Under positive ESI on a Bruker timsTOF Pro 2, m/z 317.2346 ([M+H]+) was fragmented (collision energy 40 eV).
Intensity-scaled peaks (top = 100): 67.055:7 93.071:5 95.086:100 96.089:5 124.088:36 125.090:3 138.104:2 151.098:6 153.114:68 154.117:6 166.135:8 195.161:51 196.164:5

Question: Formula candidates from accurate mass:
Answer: C18H28N4O (+3.2 ppm), C8H26F2N10O (+4.5 ppm), C15H32N4OS (-7.5 ppm); 10 CHNOPSFCl formulas within 10 ppm
Question: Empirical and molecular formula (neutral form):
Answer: C18H28N4O
Question: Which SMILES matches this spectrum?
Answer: CC(C)n1cnnc1C1CCCN(C(=O)C2(C)CC=CCC2)C1
